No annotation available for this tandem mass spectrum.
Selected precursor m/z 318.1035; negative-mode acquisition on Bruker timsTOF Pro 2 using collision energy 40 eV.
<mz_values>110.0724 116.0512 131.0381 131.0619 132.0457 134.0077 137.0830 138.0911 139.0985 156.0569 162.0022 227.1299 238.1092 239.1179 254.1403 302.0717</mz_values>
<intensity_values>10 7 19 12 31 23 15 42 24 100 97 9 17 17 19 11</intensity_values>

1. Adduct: [M-H]-
2. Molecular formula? C14H17N5O2S
3. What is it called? 4-cyano-2-methyl-N-[1-methyl-3-(propan-2-yl)-1H-1,2,4-triazol-5-yl]benzene-1-sulfonamide
4. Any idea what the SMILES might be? Cc1cc(C#N)ccc1S(=O)(=O)Nc1nc(C(C)C)nn1C
